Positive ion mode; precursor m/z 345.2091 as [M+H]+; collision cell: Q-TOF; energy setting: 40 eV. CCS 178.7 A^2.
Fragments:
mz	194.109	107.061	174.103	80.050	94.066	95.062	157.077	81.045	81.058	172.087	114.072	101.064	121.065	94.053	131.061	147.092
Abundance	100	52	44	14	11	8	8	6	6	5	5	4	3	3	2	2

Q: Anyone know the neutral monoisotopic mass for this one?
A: 344.2012
Q: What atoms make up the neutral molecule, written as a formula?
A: C19H25FN4O
Q: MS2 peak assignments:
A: 194.109 C10H13FN3+; 174.103 C10H12N3+; 172.087 C10H10N3+; 157.077 C10H9N2+; 114.072 C6H9FN+; 107.061 C6H7N2+; 81.045 C4H5N2+; 80.050 C5H6N+
Q: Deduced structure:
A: CN(Cc1ccc(CO)cc1)CC1CC(F)CN1Cc1ncccn1
